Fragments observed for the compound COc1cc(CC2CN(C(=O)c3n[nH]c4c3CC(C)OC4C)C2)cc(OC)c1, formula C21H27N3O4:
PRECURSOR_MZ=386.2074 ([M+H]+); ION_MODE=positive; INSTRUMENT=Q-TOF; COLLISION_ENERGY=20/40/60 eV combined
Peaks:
mz[67.0181]=8 mz[77.0389]=5 mz[121.0655]=3 mz[135.0558]=79 mz[145.0647]=3 mz[159.0808]=4 mz[160.0883]=6 mz[161.0662]=9 mz[176.0835]=7 mz[179.0822]=100 mz[181.0976]=7 mz[189.0916]=2 mz[191.1072]=38 mz[208.1337]=9 mz[368.1981]=20 mz[386.2085]=41
CCS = 189.2
